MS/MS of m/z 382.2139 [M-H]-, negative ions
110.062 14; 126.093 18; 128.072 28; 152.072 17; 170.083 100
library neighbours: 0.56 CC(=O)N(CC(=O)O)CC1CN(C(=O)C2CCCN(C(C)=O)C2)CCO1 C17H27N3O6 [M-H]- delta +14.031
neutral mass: 383.2209
formula: C22H29N3O3
smiles: O=C(CCc1c[nH]c2ccc(C)cc12)N1CC(C)C(C(=O)N2CCOCC2)C1
instrument: Bruker timsTOF Pro 2
collision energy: 40 eV
ccs: 185.1
